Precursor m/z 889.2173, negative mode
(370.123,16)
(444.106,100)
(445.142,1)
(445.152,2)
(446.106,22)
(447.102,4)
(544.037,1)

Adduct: [2M-H]-. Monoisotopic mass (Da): 445.1130. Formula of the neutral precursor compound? C21H23N3O4S2. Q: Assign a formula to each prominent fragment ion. 444.106 C21H22N3O4S2-. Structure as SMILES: COc1cc(CCNC(=O)CSc2nc3sc4c(c3c(=O)[nH]2)CCC4)ccc1OC. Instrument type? Bruker timsTOF Pro 2. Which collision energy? 40 eV. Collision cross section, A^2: 276.4.
